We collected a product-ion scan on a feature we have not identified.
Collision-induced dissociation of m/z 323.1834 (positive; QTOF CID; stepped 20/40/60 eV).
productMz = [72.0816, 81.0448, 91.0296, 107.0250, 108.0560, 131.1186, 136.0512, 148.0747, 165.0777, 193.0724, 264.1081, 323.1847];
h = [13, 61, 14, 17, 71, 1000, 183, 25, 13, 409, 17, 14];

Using [M+H]+, the arithmetic 323.1834 - 1.0073 gives 322.1761 Da for M.
Candidates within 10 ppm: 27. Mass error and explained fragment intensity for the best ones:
C14H22N6O3 +2.4 ppm, 100%
C14H30N2O2S2 +3.9 ppm, 80%
C9H23ClN10O +5.1 ppm, 83%
C13H26N2O7 +6.6 ppm, 80%
C9H20F2N10O -8.8 ppm, 87%
The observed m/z 264.1081 matches C11H14N5O3+, which is contained in C14H22N6O3 and absent from C9H20F2N10O.
Result: C14H22N6O3 explains the most MS/MS signal at +2.4 ppm, RDBE 7.
Fragment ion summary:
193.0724 C8H9N4O2+, loss of C6H14N2O
131.1186 C6H15N2O+, loss of C8H8N4O2
81.0448 C4H5N2+, loss of C10H18N4O3
Annotated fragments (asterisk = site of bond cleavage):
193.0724 *Cc1nc2c(=O)n(C)c(=O)n(C)c2[nH]1
131.1186 *N(C)CC(=O)NC(C)C
Output: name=2-{[(1,3-dimethyl-2,6-dioxo-2,3,6,9-tetrahydro-1H-purin-8-yl)methyl](methyl)amino}-N-(propan-2-yl)acetamide; formula=C14H22N6O3; smiles=CC(C)NC(=O)CN(C)Cc1nc2c(=O)n(C)c(=O)n(C)c2[nH]1
